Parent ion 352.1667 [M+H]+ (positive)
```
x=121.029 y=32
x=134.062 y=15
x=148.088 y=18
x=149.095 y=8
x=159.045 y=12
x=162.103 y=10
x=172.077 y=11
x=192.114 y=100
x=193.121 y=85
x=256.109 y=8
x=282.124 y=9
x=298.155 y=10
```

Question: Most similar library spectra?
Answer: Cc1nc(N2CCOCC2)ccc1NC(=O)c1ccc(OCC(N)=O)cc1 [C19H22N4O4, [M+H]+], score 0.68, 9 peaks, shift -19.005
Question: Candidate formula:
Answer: C20H21N3O3
Question: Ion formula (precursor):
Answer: C20H22N3O3+
Question: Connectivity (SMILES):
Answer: C#CCOc1ccc(C(=O)N(C)c2ccc(N3CCOCC3)nc2)cc1
Question: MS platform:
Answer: Bruker timsTOF Pro 2
Question: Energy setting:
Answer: 40 eV
Question: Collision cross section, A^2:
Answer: 196.3
